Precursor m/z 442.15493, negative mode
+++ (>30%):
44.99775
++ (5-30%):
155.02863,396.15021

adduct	[M+HCOO]-
formula	C20H23N5O2S
smiles	Cn1nc(C2CCCN(C(=O)NCc3cccs3)C2)n(-c2ccccc2)c1=O
instrument	Orbitrap ID-X
collision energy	NCE 15/20/60 merged
